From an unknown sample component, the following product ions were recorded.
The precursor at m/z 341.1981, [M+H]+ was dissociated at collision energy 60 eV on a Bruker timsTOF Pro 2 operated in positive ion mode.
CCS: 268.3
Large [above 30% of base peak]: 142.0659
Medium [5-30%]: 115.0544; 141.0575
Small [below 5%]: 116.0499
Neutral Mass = 340.1899
Precursor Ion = C19H25N4O2+
Fragments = 142.0659 C10H8N+, 141.0575 C10H7N+
Formula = C19H24N4O2
Rdbe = 10
Groups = amide, urea, benzene ring, pyridine
Smiles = O=C(CNC(=O)NCc1cccc2cccnc12)NC1CCCCC1
